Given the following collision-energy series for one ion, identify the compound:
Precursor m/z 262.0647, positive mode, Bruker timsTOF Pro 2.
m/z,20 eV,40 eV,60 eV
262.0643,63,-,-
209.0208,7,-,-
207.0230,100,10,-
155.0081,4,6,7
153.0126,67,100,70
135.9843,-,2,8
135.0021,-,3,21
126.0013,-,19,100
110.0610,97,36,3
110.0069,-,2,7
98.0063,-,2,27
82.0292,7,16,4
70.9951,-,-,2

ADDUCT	[M+H]+
FRAGMENTS	207.0230 C9H7N2O2S+; 153.0126 C6H5N2OS+; 135.0021 C6H3N2S+; 110.0610 C6H8NO+; 82.0292 C4H4NO+
FORMULA	C12H11N3O2S
NAME	3-{4-oxo-3H,4H-thieno[2,3-d]pyrimidin-3-yl}-N-(prop-2-yn-1-yl)propanamide
SMILES	C#CCNC(=O)CCn1cnc2sccc2c1=O
